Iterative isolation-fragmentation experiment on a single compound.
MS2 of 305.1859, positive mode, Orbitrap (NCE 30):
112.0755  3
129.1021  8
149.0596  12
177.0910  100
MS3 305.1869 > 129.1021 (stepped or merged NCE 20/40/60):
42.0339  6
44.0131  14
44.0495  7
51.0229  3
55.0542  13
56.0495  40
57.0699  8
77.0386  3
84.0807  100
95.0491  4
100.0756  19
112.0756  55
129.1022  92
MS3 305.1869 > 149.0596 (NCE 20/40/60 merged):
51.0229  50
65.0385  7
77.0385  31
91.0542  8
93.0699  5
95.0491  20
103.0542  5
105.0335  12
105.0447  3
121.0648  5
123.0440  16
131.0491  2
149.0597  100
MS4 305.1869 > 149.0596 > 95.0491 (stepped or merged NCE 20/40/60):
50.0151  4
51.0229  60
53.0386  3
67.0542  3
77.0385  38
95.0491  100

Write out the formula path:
C17H25N2O3+ -(C11H12O2)-> C6H13N2O+
C17H25N2O3+ -(C8H16N2O)-> C9H9O2+ -(C3H2O)-> C6H7O+
Which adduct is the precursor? [M+H]+
Identify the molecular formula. C17H24N2O3
Output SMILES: CCC(NC(=O)C1CCCNC1)c1ccc2c(c1)OCCO2
